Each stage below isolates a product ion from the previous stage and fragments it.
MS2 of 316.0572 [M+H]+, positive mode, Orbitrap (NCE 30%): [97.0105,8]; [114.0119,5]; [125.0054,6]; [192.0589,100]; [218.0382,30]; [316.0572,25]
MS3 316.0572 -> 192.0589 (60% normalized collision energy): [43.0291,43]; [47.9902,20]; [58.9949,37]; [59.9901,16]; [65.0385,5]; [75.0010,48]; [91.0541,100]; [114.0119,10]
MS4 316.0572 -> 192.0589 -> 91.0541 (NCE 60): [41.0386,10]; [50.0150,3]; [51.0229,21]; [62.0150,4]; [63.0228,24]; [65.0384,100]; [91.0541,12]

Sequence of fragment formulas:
C15H14N3OS2+ -(C6H4OS)-> C9H10N3S+ -(C2H3N3S)-> C7H7+
{"formula": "C15H13N3OS2", "smiles": "O=C(Cc1cccs1)Nc1nnc(Cc2ccccc2)s1", "name": "N-(5-benzyl-1,3,4-thiadiazol-2-yl)-2-(thiophen-2-yl)acetamide"}
